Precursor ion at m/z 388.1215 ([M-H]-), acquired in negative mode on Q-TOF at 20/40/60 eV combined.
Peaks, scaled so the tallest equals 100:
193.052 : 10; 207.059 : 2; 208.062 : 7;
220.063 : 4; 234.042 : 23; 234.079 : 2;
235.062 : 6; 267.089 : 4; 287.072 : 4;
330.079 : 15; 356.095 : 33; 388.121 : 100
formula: C21H16FN5O2
smiles: COCCn1c(NC(=O)c2ccc(F)cc2)c(C#N)c2nc3ccccc3nc21
